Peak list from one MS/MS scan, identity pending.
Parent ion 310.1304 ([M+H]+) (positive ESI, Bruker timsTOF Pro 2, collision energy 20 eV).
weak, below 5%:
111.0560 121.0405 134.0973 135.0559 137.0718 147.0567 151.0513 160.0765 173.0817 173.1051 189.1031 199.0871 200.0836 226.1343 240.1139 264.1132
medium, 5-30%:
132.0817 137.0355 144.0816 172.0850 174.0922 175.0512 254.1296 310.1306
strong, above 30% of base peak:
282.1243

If [M+H]+ is correct, the neutral compound is 310.1304 - 1.0073 = 309.1231 Da.
We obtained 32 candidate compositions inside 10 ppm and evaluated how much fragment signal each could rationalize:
C8H17ClFN9O +0.8 ppm, 88%
C16H15N5O2 +1.8 ppm, 100%
C13H16FN5O3 -1.9 ppm, 100%
C14H20N3O3P -3.6 ppm, 99%
C8H19F4N5OS -4.9 ppm, 84%
Equal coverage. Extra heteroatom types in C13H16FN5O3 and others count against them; C16H15N5O2 stands (+1.8 ppm, RDBE 12).
So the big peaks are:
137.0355 C6H5N2O2+, loss of C10H11N3
111.0560 C5H7N2O+, loss of C11H9N3O
Pieces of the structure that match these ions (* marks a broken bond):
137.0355 *C(=O)Nc1ncccc1O
111.0560 *Nc1ncccc1O
We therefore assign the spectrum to Cc1cccc(-n2nnc(C(=O)Nc3ncccc3O)c2C)c1, a compound of formula C16H15N5O2.
